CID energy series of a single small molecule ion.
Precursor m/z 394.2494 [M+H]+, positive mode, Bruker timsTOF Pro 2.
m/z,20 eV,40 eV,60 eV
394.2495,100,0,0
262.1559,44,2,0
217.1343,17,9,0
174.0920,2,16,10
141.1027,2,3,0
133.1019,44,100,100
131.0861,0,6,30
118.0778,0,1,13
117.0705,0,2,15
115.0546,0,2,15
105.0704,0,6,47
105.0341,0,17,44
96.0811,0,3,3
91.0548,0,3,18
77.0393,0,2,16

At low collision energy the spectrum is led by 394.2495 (C24H32N3O2+); at high energy, 133.1019 (C10H13+) takes over.
{"fragments": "262.1559 C14H20N3O2+, 217.1343 C13H17N2O+, 174.0920 C11H12NO+, 133.1019 C10H13+, 131.0861 C10H11+, 118.0778 C9H10+, 117.0705 C9H9+, 115.0546 C9H7+", "formula": "C24H31N3O2", "smiles": "Cc1ccc(C(C)NC(=O)CN2CCC(NC(=O)c3ccccc3)CC2)cc1C"}
